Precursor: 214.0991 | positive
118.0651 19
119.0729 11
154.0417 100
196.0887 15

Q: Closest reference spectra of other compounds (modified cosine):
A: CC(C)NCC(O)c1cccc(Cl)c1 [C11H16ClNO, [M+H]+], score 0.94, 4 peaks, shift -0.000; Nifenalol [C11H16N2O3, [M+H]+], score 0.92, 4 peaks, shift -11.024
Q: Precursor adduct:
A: [M+H]+
Q: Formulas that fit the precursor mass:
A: C10H16NO2P (-0.2 ppm), C11H16ClNO (-1.0 ppm), C9H12FN3O2 (+2.2 ppm), C6H13F2N3O3 (-3.2 ppm)
Q: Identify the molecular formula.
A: C11H16ClNO
Q: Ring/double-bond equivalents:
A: 4
Q: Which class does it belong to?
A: Halobenzenes
Q: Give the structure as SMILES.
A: CC(C)NCC(O)c1ccccc1Cl
Q: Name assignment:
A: Clorprenaline
Q: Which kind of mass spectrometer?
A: Orbitrap ID-X
Q: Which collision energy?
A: 30% (normalized)
